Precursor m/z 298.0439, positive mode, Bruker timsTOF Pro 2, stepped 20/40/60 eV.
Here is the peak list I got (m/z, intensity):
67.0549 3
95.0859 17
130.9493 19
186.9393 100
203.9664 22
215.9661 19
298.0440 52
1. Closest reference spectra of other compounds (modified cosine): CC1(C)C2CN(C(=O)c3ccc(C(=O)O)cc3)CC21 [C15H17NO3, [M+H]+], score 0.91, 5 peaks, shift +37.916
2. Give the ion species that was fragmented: [M+H-CH3OH]+
3. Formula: C14H20BrNO3
4. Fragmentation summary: 215.9661 C7H7BrNO2+, 203.9664 C6H7BrNO2+, 186.9393 C6H4BrO2+, 130.9493 C4H4Br+, 95.0859 C7H11+, 67.0549 C5H7+
5. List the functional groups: amide, methoxy, furan, aryl bromide
6. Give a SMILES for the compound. COC1(CNC(=O)c2oc(Br)cc2C)CCCCC1
